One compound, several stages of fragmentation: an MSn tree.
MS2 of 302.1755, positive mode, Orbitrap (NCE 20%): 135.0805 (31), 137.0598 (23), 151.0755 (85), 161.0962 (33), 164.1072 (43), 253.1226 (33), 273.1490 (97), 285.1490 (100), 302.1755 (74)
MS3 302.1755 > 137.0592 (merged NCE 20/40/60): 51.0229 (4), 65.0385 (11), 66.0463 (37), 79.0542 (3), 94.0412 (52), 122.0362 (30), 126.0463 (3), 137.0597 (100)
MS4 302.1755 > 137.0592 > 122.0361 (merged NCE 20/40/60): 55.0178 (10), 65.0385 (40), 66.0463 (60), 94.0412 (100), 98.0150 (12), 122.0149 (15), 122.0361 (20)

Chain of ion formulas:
C18H24NO3+ -(C10H15NO)-> C8H9O2+ -(CH3)-> C7H6O2+
{"adduct": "[M+H]+", "formula": "C18H23NO3", "smiles": "Oc1ccc(CC2NCCC3=C2CC=C(OC)C3)cc1OC"}
